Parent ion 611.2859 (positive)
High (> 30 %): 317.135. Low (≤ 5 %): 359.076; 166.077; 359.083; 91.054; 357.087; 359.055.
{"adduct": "[2M+Na]+", "formula": "C17H18N4O", "smiles": "Cc1noc2ncnc(N(C)C3CCc4ccccc4C3)c12", "instrument": "Bruker timsTOF Pro 2", "collision_energy": "20/40/60 eV combined"}
